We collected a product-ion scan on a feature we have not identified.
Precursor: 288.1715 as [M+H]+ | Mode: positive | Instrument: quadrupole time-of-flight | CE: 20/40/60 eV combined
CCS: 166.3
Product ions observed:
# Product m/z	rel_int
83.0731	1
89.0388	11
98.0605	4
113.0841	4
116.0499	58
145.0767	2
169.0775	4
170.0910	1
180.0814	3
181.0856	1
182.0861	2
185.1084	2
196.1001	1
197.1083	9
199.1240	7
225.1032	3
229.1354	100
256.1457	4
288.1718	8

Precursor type [M+H]+; M(neutral) = 288.1715 - 1.0073 = 287.1642 Da.
Formula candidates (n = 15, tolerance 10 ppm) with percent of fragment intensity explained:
C7H23FN7O2P +2.6 ppm, 66%
C16H21N3O2 +2.9 ppm, 96%
C9H18FN9O +8.3 ppm, 70%
Selected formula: C16H21N3O2 (error +2.9 ppm, RDBE 8).
Fragments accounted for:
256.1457 C15H18N3O+, loss of methanol (CH4O)
229.1354 C14H17N2O+, loss of C2H5NO
199.1240 C13H15N2+, loss of C3H7NO2
197.1083 C13H13N2+, loss of C3H9NO2
169.0775 C11H9N2+, loss of C5H13NO2
116.0499 C8H6N+, loss of C8H16N2O2
113.0841 C6H11NO+, loss of C10H11N2O
98.0605 C5H8NO+, loss of C11H14N2O
89.0388 C7H5+, loss of C9H17N3O2
Matched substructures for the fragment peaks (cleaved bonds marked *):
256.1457 *CC1(C(=O)NC)CCCN1Cc1ccccc1C#N
229.1354 *C1(COC)CCCN1Cc1ccccc1C#N
199.1240 *CC1(*)CCCN1Cc1ccccc1C#N
197.1083 *CC1(*)CCCN1Cc1ccccc1C#N
The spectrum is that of 1-[(2-cyanophenyl)methyl]-2-(methoxymethyl)-N-methylpyrrolidine-2-carboxamide, C16H21N3O2, SMILES CNC(=O)C1(COC)CCCN1Cc1ccccc1C#N.
